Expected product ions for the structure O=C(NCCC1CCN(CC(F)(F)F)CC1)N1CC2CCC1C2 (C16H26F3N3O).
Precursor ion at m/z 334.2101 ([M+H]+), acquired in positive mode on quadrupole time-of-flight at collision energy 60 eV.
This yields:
strong (>30%): 79.055 80.050 81.070
medium (5-30%): 77.039 92.031 96.082 98.097 112.037 124.076 194.116
weak (<5%): 67.054 68.050 110.022 126.053 138.053 166.084
CCS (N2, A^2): 171.5
